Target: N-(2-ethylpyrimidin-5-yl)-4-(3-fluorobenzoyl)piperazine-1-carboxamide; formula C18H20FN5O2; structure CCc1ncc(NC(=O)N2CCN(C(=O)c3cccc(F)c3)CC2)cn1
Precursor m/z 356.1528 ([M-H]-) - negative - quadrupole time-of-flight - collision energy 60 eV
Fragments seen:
(95.0307,100) "C6H4F-"
(75.0246,40)
(122.0720,17) "C6H8N3-"
(107.0492,12) "C7H7O-"
(138.0350,4)
